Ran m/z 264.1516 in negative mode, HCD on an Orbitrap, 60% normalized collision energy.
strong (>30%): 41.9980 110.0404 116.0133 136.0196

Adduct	[M-H]-
Formula	C14H20FN3O
Fragments	41.9980 CNO-
Groups	primary amine, urea, benzene ring, piperidine, aryl fluoride
Name	4-(2-aminoethyl)-N-(3-fluorophenyl)piperidine-1-carboxamide
Smiles	NCCC1CCN(C(=O)Nc2cccc(F)c2)CC1
